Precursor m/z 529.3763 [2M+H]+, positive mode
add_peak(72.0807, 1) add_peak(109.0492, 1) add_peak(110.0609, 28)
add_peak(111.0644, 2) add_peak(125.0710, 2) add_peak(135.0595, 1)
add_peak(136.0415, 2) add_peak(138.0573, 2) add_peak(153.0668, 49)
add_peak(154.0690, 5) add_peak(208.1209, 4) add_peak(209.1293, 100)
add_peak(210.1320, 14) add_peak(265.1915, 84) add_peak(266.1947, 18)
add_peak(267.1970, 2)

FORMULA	C15H24N2O2
FRAGMENTS	153.0668 C7H9N2O2+, 110.0609 C6H8NO+
SMILES	CCC(C)N(C(=O)c1ccn(C)c(=O)c1)C(C)CC
INSTRUMENT	Bruker timsTOF Pro 2
COLLISION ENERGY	60 eV
CCS	233.6
